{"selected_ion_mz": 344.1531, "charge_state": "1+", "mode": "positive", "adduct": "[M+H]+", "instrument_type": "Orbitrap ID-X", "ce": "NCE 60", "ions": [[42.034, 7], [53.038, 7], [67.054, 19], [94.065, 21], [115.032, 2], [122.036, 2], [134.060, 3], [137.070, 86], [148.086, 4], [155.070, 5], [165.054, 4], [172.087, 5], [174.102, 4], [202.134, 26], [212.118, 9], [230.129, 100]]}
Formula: C17H21N5OS. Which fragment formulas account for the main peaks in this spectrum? 230.129 C13H16N3O+; 212.118 C13H14N3+; 202.134 C12H16N3+; 172.087 C10H10N3+; 94.065 C6H8N+; 67.054 C5H7+; 53.038 C4H5+; 42.034 C2H4N+. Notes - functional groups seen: amide, piperidine, thiazole. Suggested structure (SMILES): Cc1csc(NC(=O)C2CCCN(c3cc4c(nn3)CCC4)C2)n1.
